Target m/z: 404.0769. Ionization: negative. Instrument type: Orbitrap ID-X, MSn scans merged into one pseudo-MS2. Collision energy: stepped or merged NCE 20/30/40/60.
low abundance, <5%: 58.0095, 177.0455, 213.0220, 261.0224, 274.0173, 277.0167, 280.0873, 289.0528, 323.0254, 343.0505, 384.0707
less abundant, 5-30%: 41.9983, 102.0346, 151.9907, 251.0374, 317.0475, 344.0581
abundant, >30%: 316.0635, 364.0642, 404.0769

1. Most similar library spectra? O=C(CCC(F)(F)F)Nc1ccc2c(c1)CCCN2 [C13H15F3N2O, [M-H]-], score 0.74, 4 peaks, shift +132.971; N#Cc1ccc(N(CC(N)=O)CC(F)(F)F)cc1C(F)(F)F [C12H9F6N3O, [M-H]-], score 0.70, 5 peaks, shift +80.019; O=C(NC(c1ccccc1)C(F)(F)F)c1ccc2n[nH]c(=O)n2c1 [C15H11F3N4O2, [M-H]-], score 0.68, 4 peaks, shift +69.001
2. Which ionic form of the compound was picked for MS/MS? [M-H]-
3. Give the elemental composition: C20H15ClF3N3O
4. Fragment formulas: 364.0642 C20H12ClFN3O-, 344.0581 C20H11ClN3O-, 317.0475 C19H10ClN2O-, 316.0635 C19H11ClN3-, 251.0374 C15H8ClN2-, 151.9907 C7H3ClNO-, 102.0346 C7H4N-, 41.9983 CNO-
5. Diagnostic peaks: 41.9983 = cyanate
6. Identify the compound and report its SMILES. C(#N)c1ccc(C2(C3CC3)c3cc(Cl)ccc3NC(=O)N2CC(F)(F)F)cc1
